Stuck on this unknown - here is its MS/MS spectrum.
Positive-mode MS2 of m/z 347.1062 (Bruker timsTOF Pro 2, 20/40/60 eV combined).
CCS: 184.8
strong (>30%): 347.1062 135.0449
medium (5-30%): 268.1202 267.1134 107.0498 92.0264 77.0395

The [M+H]+ assignment implies a neutral mass of 347.1062 - 1.0073 = 346.0989 Da.
Candidates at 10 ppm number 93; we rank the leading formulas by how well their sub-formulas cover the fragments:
C11H17F3N2O7 +0.4 ppm, 100%
C17H18N2O4S +0.6 ppm, 100%
C10H18N8O2S2 -1.4 ppm, 100%
C16H20ClFO5 +1.7 ppm, 100%
C17H18N2O4S and C11H17F3N2O7 tie on the fragments. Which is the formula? C17H18N2O4S (+0.6 ppm, RDBE 10).
The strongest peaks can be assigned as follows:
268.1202 C16H16N2O2+, loss of CH3O2S
267.1134 C16H15N2O2+, loss of CH4O2S
135.0449 C8H7O2+, loss of C9H12N2O2S; methylenedioxybenzyl or methoxybenzoyl
107.0498 C7H7O+, loss of C10H12N2O3S
77.0395 C6H5+, loss of C11H14N2O4S; phenyl
Observed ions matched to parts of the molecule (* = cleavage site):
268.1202 *N1CCc2c(NC(=O)c3ccc(OC)cc3)cccc21
267.1134 *N1CCc2c(NC(=O)c3ccc(OC)cc3)cccc21
135.0449 *C(=O)c1ccc(OC)cc1
107.0498 *c1ccc(OC)cc1
Annotation: C(=O)(Nc1cccc2c1CCN2S(C)(=O)=O)c1ccc(OC)cc1, C17H18N2O4S
